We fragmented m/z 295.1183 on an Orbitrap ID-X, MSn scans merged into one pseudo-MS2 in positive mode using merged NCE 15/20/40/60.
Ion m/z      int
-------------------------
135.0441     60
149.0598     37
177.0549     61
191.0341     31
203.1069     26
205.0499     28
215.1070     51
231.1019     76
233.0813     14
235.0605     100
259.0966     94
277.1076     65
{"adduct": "[M+H]+", "neutral_mass": "294.1103", "formula": "C15H18O6", "smiles": "COc1cc(O)c2c(=O)oc(CC(O)CC(C)O)cc2c1", "name": "3-(2,4-dihydroxypentyl)-8-hydroxy-6-methoxyisochromen-1-one"}
